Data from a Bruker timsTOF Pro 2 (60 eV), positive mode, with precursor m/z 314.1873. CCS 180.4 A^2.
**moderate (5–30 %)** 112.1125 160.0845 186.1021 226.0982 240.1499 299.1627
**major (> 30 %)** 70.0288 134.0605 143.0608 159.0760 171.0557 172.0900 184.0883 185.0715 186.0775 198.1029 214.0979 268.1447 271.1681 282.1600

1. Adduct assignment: [M+H-H2O]+
2. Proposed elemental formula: C18H25N3O3
3. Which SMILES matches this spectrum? O=C(CN(CCCO)C1CC1)Nc1ccccc1N1CCCC1=O
